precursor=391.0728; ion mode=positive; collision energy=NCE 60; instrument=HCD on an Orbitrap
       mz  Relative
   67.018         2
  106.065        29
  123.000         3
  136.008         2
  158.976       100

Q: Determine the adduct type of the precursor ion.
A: [M+H]+
Q: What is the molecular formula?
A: C18H16Cl2N4O2
Q: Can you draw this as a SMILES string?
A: Cc1c(C(=O)Nc2ccc(CO)cc2)nnn1Cc1ccc(Cl)c(Cl)c1
Q: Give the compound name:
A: SCD inhibitor 1
